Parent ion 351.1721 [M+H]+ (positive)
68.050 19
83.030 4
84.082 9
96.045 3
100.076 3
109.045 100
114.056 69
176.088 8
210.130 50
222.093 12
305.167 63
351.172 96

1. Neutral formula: C18H23FN2O4
2. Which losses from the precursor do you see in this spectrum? CH2O2 (formic acid (or H2O + CO)) to 305.167
3. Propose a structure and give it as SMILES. c1cc(COC2CCN(C(=O)C3CCC(C(=O)O)N3)CC2)ccc1F
4. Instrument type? Bruker timsTOF Pro 2
5. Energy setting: 20/40/60 eV combined
6. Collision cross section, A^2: 173.1
